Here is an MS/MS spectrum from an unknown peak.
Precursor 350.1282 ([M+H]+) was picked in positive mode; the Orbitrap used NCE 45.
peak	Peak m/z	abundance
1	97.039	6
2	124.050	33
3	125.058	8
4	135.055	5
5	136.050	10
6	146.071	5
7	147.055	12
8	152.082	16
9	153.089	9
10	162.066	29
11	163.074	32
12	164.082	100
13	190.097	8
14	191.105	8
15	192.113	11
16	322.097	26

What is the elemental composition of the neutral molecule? C15H19N5O3S. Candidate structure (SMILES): CCOc1nccnc1N1CCC(NS(=O)(=O)c2cccnc2)C1. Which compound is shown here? N-[1-(3-ETHOXYPYRAZIN-2-YL)PYRROLIDIN-3-YL]PYRIDINE-3-SULFONAMIDE.
